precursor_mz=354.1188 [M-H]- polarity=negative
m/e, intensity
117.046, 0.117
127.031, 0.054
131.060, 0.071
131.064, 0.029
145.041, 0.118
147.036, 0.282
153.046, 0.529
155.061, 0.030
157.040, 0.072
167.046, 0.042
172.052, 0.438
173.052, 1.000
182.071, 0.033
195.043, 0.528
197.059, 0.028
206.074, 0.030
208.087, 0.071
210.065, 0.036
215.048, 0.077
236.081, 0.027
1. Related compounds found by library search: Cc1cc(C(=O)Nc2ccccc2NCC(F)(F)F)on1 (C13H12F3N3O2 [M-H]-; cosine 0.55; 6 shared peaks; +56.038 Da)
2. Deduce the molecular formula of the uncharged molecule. C15H16F3N5O2
3. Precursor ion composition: C15H15F3N5O2-
4. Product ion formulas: 172.052 C9H6N3O-, 147.036 C8H4FN2-, 145.041 C8H5N2O-, 131.060 C8H7N2-, 117.046 C7H5N2-
5. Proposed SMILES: O=C(Nc1ccccc1NCC(F)(F)F)c1cn(C2CCOC2)nn1
6. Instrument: Bruker timsTOF Pro 2
7. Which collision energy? 40 eV
8. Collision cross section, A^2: 186.0
